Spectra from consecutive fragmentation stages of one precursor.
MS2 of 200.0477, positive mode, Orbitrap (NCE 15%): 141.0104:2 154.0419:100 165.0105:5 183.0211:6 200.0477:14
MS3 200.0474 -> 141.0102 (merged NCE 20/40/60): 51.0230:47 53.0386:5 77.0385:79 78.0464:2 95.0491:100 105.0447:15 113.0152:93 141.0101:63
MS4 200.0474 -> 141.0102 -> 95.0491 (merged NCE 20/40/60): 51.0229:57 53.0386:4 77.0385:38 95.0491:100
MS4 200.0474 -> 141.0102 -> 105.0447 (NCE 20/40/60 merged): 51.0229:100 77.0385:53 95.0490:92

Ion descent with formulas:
C9H11ClNO2+ -(C2H5NO)-> C7H6ClO+
Question: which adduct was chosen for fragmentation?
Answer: [M+H]+
Question: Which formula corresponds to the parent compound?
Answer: C9H10ClNO2
Question: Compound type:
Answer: Amino acids, peptides, and analogues
Question: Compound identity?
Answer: Fenclonine
Question: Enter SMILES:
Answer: NC(Cc1ccc(Cl)cc1)C(=O)O
